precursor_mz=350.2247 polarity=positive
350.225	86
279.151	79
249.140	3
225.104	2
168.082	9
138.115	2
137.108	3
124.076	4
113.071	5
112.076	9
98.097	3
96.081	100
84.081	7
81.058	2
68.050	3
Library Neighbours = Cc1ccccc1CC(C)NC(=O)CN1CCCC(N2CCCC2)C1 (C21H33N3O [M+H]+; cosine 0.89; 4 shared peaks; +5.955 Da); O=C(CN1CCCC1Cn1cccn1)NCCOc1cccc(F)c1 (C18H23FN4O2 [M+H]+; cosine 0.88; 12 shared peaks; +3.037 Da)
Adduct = [M+H]+
Neutral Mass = 349.2166
Formula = C19H28FN3O2
Diagnostic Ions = 84.081 = tetrahydropyridinium (piperidine type)
Rdbe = 7
Smiles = O=C(CN1CCCC(N2CCCC2)C1)NCCOc1cccc(F)c1
Instrument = Bruker timsTOF Pro 2
Collision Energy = stepped 20/40/60 eV
Ccs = 180.7
